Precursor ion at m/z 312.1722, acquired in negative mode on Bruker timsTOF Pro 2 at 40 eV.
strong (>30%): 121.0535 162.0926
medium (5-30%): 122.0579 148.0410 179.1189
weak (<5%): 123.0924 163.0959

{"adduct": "[M-H]-", "formula": "C18H23N3O2", "smiles": "Cc1ccc2c(c1)OC(C)CN2C(=O)c1cc(C(C)(C)C)n[nH]1"}
